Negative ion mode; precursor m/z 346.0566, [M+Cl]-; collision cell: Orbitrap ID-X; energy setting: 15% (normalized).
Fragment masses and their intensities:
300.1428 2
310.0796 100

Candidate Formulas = C17H11F2N3O (+0.6 ppm), C12H23ClNO2PS (-1.2 ppm), C12H9N9O2 (-2.3 ppm), C13H18N3O2PS (+4.7 ppm); 26 CHNOPSFCl formulas within 5 ppm
Formula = C17H11F2N3O
Fragments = 310.0796 C17H10F2N3O-
Smiles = C(=O)(Nc1cnc(-c2ccccc2)nc1)c1ccc(F)c(F)c1
